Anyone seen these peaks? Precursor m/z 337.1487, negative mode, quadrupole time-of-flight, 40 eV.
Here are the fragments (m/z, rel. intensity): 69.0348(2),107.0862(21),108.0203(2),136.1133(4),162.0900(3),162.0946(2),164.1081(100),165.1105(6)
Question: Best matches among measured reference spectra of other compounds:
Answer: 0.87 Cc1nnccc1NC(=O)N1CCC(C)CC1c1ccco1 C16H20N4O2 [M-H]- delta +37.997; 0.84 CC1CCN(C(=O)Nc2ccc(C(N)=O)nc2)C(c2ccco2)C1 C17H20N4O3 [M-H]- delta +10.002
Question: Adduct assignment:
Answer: [M-H]-
Question: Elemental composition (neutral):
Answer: C16H20F2N4O2
Question: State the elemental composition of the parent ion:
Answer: C16H19F2N4O2-
Question: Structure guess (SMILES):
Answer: O=C(Nc1cnn(CC(F)F)c1)N1CCCCCC1c1ccco1
